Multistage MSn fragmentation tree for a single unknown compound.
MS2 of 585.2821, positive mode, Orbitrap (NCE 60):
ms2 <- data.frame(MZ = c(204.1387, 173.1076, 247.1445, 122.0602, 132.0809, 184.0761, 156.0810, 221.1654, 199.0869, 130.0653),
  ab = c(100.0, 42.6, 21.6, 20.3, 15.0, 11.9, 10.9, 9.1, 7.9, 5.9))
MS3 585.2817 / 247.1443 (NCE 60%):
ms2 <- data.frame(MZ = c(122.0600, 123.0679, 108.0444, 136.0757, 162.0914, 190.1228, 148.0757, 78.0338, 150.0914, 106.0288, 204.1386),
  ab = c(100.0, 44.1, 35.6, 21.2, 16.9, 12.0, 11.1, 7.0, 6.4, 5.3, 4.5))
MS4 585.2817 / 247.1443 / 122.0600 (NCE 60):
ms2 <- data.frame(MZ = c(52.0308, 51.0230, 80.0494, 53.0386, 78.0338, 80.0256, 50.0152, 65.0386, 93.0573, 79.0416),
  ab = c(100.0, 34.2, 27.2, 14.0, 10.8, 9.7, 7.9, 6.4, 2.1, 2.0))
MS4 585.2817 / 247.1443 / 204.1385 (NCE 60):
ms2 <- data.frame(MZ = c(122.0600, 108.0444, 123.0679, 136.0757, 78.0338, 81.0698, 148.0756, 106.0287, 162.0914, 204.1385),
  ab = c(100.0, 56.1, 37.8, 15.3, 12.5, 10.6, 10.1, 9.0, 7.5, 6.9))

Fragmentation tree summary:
C32H37N6O5+, minus C18H18N4O3 gives C14H19N2O2+, minus C7H11NO gives C7H8NO+
C32H37N6O5+, minus C18H18N4O3 gives C14H19N2O2+, minus CHNO gives C13H18NO+
Q: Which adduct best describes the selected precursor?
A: [M+H]+
Q: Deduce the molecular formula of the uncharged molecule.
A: C32H36N6O5
Q: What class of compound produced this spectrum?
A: Amino acids, peptides, and analogues
Q: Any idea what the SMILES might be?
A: COc1ccc(C2(CNC(=O)C(C)(Cc3c[nH]c4ccccc34)NC(=O)Nc3ccc([N+](=O)[O-])cc3)CCCCC2)nc1
